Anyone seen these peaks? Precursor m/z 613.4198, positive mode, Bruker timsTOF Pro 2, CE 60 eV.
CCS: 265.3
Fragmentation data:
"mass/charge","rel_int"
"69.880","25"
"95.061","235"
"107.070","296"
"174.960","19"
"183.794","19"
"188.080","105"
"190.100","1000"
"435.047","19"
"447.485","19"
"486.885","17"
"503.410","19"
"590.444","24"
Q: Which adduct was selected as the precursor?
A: [2M+H]+
Q: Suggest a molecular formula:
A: C16H26N4O2
Q: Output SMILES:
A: CC(C)OC1CC(NC2CCC(=O)NC2c2ccnn2C)C1
